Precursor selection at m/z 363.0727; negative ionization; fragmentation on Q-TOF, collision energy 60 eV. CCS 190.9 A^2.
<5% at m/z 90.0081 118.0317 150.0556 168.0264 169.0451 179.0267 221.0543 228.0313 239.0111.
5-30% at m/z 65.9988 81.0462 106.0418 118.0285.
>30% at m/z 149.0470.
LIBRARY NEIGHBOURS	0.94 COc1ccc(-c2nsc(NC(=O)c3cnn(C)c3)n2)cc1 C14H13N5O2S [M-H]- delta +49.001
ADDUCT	[M-H]-
NEUTRAL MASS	364.0806
FORMULA	C16H14F2N4O2S
PRECURSOR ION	C16H13F2N4O2S-
SMILES	Cc1sc(NC(=O)c2cnn(C)c2)nc1-c1ccc(OC(F)F)cc1
NAME	N-{4-[4-(difluoromethoxy)phenyl]-5-methyl-1,3-thiazol-2-yl}-1-methyl-1H-pyrazole-4-carboxamide
